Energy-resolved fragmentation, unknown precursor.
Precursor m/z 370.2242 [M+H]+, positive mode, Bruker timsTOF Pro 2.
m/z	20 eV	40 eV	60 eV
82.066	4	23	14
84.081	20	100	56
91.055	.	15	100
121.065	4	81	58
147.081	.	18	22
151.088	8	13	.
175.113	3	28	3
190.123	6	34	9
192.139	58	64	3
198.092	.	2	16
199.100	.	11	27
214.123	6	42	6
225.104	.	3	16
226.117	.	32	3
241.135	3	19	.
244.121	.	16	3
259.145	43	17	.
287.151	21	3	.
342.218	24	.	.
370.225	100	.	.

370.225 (C20H28N5O2+) rules the low-energy spectrum, and 91.055 (C7H7+) rules the high-energy one.
- Molecular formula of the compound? C20H27N5O2
- Connectivity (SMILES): COc1ccccc1CC1CCCN1C(=O)c1cn(C2CCNCC2)nn1
